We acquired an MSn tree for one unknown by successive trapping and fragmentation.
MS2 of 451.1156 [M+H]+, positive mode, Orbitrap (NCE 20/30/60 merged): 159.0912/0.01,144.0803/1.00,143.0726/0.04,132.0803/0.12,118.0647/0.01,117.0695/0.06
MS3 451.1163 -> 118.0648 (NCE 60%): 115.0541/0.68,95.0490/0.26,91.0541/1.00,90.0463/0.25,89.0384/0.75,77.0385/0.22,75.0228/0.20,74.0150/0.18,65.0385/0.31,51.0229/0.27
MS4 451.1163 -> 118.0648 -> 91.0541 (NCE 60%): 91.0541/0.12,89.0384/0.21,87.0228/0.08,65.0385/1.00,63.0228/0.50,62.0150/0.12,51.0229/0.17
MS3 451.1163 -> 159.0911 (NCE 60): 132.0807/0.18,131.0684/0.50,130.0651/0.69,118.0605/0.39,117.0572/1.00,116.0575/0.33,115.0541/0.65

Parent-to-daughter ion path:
C21H24FN2O4S2+ -(C13H16FNO4S2)-> C8H8N+ -(CHN)-> C7H7+
C21H24FN2O4S2+ -(C11H13FO4S2)-> C10H11N2+
FORMULA: C21H23FN2O4S2
SMILES: Cc1cc(S(=O)(=O)C2CS(=O)(=O)CC2NCCc2c[nH]c3ccccc23)ccc1F
